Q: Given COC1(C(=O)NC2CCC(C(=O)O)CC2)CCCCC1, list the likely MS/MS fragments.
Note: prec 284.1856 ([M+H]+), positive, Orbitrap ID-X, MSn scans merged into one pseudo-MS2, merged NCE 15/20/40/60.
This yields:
55.0542	10	C4H7+
79.0541	11	C6H7+
81.0697	100	C6H9+
83.0854	9	C6H11+
109.0647	18	C7H9O+
113.0960	9	C7H13O+
126.0913	39	C7H12NO+
127.0753	17	C7H11O2+
144.1019	5	C7H14NO2+
170.0813	19	C8H12NO3+
252.1596	64	C14H22NO3+
284.1860	20	C15H26NO4+
